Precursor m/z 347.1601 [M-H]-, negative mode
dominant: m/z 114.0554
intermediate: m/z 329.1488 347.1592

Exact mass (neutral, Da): 348.1685
Which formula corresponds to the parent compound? C18H24N2O5
Any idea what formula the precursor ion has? C18H23N2O5-
So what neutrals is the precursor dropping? H2O (water) to 329.1488
In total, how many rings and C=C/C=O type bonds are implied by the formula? 8
Name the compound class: Amino acids, peptides, and analogues
Does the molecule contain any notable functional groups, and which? carboxylic acid; amide; secondary amine; benzene ring; pyrrolidine
Candidate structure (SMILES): CC(NC(CCc1ccccc1)C(=O)O)C(=O)N1CCCC1C(=O)O
What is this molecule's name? Enalaprilat
Instrument: Orbitrap ID-X
Which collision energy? 15% (normalized)
